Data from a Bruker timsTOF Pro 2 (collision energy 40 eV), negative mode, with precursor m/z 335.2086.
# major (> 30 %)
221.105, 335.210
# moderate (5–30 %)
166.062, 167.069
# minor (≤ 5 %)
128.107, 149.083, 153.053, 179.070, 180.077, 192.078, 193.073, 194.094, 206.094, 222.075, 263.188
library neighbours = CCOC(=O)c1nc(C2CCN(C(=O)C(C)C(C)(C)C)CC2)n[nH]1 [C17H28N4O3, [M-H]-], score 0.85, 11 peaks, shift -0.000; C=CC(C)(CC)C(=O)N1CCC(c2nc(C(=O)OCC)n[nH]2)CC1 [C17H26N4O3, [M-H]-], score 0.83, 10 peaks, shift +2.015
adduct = [M-H]-
neutral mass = 336.2161
formula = C17H28N4O3
fragments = 221.105 C10H13N4O2-; 166.062 C7H8N3O2-
smiles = CCOC(=O)c1nc(C2CCN(C(=O)C(C)(C)C(C)C)CC2)n[nH]1
